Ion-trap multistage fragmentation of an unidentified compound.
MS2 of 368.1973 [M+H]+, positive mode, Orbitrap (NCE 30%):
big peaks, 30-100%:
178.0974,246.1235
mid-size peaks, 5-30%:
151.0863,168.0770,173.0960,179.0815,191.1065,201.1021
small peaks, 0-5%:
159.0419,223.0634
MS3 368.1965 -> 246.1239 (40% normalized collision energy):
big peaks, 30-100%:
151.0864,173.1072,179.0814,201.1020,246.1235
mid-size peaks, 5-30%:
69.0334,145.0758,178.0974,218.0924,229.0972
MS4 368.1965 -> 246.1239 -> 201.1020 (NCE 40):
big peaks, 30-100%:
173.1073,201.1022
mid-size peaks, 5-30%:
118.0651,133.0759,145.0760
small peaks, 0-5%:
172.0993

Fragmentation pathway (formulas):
C21H26N3O3+ -(C8H10O)-> C13H16N3O2+ -(CH3NO)-> C12H13N2O+
formula: C21H25N3O3
smiles: Cc1ccc(OCCCC(=O)N2CCCc3ccc(C(N)=O)nc32)cc1C
